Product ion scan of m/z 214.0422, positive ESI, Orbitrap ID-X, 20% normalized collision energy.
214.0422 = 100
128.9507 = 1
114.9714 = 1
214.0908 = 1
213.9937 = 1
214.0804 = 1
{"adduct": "[M+H]+", "candidate_formulas": "C8H5F2N3O2 (-0.3 ppm), C13H8ClN (+1.9 ppm), C9H9FNO2P (-2.7 ppm), C10H9ClFNO (-3.5 ppm), C5H12ClN3O2S (+4.9 ppm)", "formula": "C8H5F2N3O2", "rdbe": "7"}
